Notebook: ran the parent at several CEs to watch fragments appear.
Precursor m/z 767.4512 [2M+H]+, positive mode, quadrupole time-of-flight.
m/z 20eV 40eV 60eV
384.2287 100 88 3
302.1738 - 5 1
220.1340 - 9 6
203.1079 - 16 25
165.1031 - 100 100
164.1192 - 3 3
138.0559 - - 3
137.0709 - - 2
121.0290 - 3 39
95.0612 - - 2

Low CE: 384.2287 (C22H30N3O3+) most intense. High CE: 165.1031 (C9H13N2O+) most intense.
fragments	384.2287 C22H30N3O3+, 203.1079 C13H15O2+, 165.1031 C9H13N2O+, 121.0290 C7H5O2+
formula	C22H29N3O3
smiles	Cn1cc(C2OCCCC2NC(=O)c2ccc(OC3CCCCC3)cc2)cn1
name	4-(cyclohexyloxy)-N-[(2R,3S)-2-(1-methyl-1H-pyrazol-4-yl)oxan-3-yl]benzamide
